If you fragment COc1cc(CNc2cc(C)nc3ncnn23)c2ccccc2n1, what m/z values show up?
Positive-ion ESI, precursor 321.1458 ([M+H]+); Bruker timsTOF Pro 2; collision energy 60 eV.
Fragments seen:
medium, 5 to 30%: [116.0496 [C8H6N+] 127.0545 [C10H7+] 130.0653 [C9H8N+] 140.0497 [C10H6N+] 142.0652 [C10H8N+] 143.0726 [C10H9N+] 144.0809 [C10H10N+]]
tall, over 30%: [115.0545]
